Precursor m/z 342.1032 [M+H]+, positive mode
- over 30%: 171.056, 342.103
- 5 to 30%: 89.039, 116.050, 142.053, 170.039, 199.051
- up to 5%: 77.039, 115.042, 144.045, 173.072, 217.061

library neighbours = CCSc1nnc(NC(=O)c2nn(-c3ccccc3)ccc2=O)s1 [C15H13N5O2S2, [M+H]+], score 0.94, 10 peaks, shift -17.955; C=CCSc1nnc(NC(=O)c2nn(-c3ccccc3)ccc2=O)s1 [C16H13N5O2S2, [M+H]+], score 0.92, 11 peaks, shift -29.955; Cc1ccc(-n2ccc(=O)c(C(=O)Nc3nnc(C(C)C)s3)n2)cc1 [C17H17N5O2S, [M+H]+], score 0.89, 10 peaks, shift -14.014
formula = C16H15N5O2S
fragments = 199.051 C11H7N2O2+; 171.056 C10H7N2O+; 142.053 C9H6N2+
smiles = CCCc1nnc(NC(=O)c2nn(-c3ccccc3)ccc2=O)s1
name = 4-oxo-1-phenyl-N-(5-propyl-1,3,4-thiadiazol-2-yl)-1,4-dihydropyridazine-3-carboxamide
instrument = Bruker timsTOF Pro 2
collision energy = stepped 20/40/60 eV
ccs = 182.2
